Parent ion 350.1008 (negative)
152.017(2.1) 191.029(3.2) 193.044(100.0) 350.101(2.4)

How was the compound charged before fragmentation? [M-H]-
Predicted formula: C16H21N3O2S2
How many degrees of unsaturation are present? 8
Which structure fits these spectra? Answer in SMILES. Cc1sc2nc(CSC(C)C(=O)N3CCCC3)[nH]c(=O)c2c1C
Instrument: Bruker timsTOF Pro 2
Energy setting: 20/40/60 eV combined
CCS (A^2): 182.5
